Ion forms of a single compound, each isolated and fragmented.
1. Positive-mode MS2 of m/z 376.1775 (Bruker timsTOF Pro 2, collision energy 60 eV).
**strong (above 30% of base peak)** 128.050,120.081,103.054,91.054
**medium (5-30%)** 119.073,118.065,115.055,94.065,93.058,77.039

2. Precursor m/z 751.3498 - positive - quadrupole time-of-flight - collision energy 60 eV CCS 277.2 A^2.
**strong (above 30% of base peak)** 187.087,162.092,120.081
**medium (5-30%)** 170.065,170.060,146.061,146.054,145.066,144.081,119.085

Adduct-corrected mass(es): 375.1702 from 376.1775 as [M+H]+, 375.1713 from 751.3498 as [2M+H]+.
formula	C21H21N5O2
fragments	from the [2M+H]+ precursor, 162.092 C10H12NO+, 146.061 C9H8NO+, 145.066 C10H9O+, 144.081 C10H10N+, 120.081 C8H10N+
smiles	CC(NC(=O)c1ccc2c(c1)CCC2)c1ccc(-n2cc(C(N)=O)nn2)cc1
